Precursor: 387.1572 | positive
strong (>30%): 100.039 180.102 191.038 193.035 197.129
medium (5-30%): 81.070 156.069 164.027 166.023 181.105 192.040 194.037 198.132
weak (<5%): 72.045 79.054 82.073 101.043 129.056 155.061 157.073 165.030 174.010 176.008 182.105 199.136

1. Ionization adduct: [M+H]+
2. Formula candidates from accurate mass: C18H27FN2O2S2 (+0.3 ppm), C20H23ClN4O2 (-2.7 ppm), C16H19ClN10 (+4.3 ppm); 114 CHNOPSFCl formulas within 10 ppm
3. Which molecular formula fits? C20H23ClN4O2
4. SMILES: O=C1CCC(=O)N1C1CCC(NCc2c[nH]nc2-c2cccc(Cl)c2)CC1
5. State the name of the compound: 1-[4-({[3-(3-chlorophenyl)-1H-pyrazol-4-yl]methyl}amino)cyclohexyl]pyrrolidine-2,5-dione
6. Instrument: Bruker timsTOF Pro 2
7. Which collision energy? 40 eV
8. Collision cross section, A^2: 191.4
